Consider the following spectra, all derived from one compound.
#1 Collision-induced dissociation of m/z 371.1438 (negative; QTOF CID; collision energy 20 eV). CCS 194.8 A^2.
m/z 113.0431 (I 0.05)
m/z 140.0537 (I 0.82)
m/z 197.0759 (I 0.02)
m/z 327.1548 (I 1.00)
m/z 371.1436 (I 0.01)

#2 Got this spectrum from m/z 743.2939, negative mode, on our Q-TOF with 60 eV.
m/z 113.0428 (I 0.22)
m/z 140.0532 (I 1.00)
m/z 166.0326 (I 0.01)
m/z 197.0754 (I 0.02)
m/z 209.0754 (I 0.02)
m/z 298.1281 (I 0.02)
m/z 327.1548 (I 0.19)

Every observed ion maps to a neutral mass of 372.1511 from 371.1438 as [M-H]-, 372.1506 from 743.2939 as [2M-H]-.
Formula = C20H24N2O3S
Fragments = from the [2M-H]- precursor, 327.1548 C19H23N2OS-, 140.0532 C7H10NS-
Smiles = CC(C)(C)c1ncsc1C(=O)N1CCC(C(=O)O)(c2ccccc2)CC1
